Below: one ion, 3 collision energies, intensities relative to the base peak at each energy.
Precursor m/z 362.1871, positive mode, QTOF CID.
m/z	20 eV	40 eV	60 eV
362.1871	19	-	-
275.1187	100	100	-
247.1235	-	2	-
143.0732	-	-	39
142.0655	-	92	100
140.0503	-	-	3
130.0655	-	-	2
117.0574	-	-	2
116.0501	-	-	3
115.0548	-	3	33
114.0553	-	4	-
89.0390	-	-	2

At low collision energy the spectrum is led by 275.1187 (C18H15N2O+); at high energy, 142.0655 (C10H8N+) takes over.
Question: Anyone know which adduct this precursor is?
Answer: [M+H]+
Question: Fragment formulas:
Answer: 275.1187 C18H15N2O+, 143.0732 C10H9N+, 142.0655 C10H8N+
Question: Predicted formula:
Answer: C22H23N3O2
Question: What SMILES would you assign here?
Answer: Cc1cc(C(=O)N2CCOCC2)ccc1NCc1cnc2ccccc2c1
